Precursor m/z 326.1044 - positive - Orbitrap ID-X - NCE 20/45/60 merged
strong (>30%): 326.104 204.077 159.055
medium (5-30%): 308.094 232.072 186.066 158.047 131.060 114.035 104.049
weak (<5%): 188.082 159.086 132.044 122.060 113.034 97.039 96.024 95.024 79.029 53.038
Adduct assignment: [M+H]+
Theoretical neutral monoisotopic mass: 325.0975
PRECURSOR_FORMULA: C16H13FN5O2+
Which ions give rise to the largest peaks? 308.094 C16H11FN5O+, 186.066 C10H8N3O+, 104.049 C7H6N+
Observed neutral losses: H2O (water) to 308.094
State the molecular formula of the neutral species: C16H12FN5O2
Best-matching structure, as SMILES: Cc1cc(Oc2cncnc2)cc(C(=O)Nc2ccc(F)cn2)n1
Annotated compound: Auglurant
